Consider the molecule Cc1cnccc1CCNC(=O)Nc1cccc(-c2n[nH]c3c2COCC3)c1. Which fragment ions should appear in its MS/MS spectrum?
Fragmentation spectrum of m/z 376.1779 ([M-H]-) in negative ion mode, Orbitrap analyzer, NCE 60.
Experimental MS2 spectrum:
strong (>30%): 184.0881
medium (5-30%): 41.9981 214.0991 156.0818
weak (<5%): 68.0249
